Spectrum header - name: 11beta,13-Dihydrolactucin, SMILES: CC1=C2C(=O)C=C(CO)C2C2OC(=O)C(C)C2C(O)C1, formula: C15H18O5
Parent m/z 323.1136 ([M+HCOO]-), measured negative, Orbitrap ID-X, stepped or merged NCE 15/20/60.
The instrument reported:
strong (> 30 %): 44.9979 215.1071 277.1069
medium (5–30 %): 259.0963
weak (≤ 5 %): 199.0759 323.1118
